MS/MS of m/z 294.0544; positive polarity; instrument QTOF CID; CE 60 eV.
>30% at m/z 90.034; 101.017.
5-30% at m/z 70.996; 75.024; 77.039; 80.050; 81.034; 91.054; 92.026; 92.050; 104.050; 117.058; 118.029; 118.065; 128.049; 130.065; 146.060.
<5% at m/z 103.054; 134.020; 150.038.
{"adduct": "[M+H]+", "neutral_mass": "293.0470", "precursor_ion": "C12H12N3O4S+", "diagnostic_ions": "77.039 = phenyl", "formula": "C12H11N3O4S", "rdbe": "9", "groups": "carboxylic acid; amide; benzene ring", "smiles": "Cc1nnsc1C(=O)Nc1cccc(OCC(=O)O)c1"}
